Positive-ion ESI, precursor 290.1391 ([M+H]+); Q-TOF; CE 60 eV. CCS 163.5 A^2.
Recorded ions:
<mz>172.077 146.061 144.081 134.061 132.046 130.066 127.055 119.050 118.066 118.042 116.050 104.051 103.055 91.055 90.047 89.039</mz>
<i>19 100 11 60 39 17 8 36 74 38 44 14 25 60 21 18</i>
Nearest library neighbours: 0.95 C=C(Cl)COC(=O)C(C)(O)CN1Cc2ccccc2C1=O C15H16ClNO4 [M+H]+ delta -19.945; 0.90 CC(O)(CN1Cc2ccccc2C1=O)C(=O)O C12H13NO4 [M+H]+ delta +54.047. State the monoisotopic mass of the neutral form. 289.1314. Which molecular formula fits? C16H19NO4. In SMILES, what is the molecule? CC(O)(CN1Cc2ccccc2C1=O)C(=O)OCC1CC1.
